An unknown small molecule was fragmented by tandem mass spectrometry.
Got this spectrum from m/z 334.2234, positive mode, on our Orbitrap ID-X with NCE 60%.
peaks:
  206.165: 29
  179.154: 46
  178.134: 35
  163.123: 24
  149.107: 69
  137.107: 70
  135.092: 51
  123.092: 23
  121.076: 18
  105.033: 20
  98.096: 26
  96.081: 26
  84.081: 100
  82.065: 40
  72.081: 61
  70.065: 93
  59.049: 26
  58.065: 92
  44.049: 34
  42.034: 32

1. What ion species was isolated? [M+H]+
2. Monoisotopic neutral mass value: 333.2165
3. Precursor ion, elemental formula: C17H28N5O2+
4. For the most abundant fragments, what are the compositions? 179.154 C11H19N2+; 149.107 C9H13N2+; 137.107 C8H13N2+; 135.092 C8H11N2+; 84.081 C5H10N+; 72.081 C4H10N+; 70.065 C4H8N+; 58.065 C3H8N+
5. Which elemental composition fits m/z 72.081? C4H10N+
6. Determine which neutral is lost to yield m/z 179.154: C6H9N3O2
7. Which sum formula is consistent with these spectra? C17H27N5O2
8. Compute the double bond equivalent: 7
9. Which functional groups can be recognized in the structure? methoxy; tertiary amine; nitrile
10. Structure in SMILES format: COC(C)c1noc(CN2CCCN(C3CCC(C#N)C3)CC2)n1
